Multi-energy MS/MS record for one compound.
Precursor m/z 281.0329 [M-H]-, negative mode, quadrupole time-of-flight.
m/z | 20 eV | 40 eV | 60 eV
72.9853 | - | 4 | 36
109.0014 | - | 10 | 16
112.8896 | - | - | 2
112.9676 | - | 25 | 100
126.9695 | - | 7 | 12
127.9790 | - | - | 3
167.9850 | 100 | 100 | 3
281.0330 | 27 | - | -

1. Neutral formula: C8H9F3N4O2S
2. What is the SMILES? O=C(Nc1nnc(C(F)(F)F)s1)NC1CC(O)C1
